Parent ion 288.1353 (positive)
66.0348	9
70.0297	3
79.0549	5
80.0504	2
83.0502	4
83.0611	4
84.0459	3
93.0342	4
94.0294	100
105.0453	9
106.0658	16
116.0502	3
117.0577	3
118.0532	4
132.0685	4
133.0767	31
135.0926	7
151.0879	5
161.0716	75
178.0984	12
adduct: [M+H]+
candidate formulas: C13H22NO4P (-2.2 ppm), C15H17N3O3 (+3.6 ppm), C12H21ClF3NO (+5.7 ppm), C9H18N7O2P (+7.2 ppm), C12H18F5NO (-9.9 ppm); 28 CHNOPSFCl formulas within 10 ppm
formula: C15H17N3O3
precursor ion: C15H18N3O3+
fragments: 178.0984 C9H12N3O+, 161.0716 C9H9N2O+, 135.0926 C8H11N2+, 133.0767 C8H9N2+, 105.0453 C6H5N2+, 94.0294 C5H4NO+, 79.0549 C6H7+, 66.0348 C4H4N+
smiles: Cc1nc(C2CC2)ncc1C(=O)NC1CC2(C(=O)O)CC12
instrument: Bruker timsTOF Pro 2
collision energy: 40 eV
